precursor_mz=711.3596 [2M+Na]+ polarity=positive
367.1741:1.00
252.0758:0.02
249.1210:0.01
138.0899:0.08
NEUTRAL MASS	344.1848
FORMULA	C18H24N4O3
FRAGMENTS	367.1741 C18H24N4NaO3+; 138.0899 C6H13NNaO+
SMILES	C1CC(C)C(CO)N1C(=O)NCC(C)c1nc(-c2ccccc2)no1
INSTRUMENT	Bruker timsTOF Pro 2
COLLISION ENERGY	40 eV
CCS	253.8
